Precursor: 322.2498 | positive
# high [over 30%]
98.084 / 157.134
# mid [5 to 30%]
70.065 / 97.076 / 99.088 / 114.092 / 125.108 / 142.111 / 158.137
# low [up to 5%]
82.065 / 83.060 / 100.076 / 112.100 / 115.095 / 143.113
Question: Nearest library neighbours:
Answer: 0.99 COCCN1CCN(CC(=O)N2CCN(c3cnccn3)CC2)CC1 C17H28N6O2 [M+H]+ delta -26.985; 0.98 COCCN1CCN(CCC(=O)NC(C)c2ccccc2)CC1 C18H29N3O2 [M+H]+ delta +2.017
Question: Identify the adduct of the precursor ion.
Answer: [M+H]+
Question: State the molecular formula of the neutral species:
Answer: C18H31N3O2
Question: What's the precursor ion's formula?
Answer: C18H32N3O2+
Question: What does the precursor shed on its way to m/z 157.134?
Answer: C10H15NO
Question: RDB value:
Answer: 5
Question: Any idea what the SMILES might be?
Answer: COCCN1CCN(CC(=O)N(C2=CCCCC2)C2CC2)CC1
Question: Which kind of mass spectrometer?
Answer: Bruker timsTOF Pro 2
Question: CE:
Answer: 40 eV
Question: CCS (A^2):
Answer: 183.2
